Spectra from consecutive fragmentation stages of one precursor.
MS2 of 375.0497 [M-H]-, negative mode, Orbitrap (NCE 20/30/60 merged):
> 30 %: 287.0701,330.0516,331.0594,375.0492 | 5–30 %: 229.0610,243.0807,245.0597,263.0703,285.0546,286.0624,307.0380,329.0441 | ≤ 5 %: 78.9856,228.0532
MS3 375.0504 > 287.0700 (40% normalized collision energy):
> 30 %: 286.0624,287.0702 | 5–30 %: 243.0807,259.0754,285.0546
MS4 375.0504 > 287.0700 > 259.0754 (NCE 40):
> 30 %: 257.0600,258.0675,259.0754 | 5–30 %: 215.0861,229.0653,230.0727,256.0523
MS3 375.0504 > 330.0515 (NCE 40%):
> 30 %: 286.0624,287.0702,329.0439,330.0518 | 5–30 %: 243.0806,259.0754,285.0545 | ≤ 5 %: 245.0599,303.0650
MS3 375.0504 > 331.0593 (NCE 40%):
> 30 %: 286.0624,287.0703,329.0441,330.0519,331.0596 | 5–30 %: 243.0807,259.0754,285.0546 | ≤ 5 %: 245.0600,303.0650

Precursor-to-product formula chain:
C21H11O7- -(C2O4)-> C19H11O3- -(CO)-> C18H11O2-
C21H11O7- -(CHO2)-> C20H10O5-
C21H11O7- -(CO2)-> C20H11O5-
{"formula": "C21H12O7", "class": "Organoheterocyclic compounds > Benzopyrans > 1-benzopyrans", "smiles": "O=C(O)c1ccc2c(c1)C(=O)OC21c2ccc(O)cc2Oc2cc(O)ccc21", "name": "5-Carboxyfluorescein"}
